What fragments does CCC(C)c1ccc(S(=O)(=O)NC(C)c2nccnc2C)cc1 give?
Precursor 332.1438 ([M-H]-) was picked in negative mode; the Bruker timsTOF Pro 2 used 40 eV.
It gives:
data = {212.0747: (100, "C10H14NO2S-"), 148.1128: 9, 197.0626: (5, "C10H13O2S-"), 183.0352: (4, "C8H9NO2S-"), 182.0261: 3}
CCS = 181.3
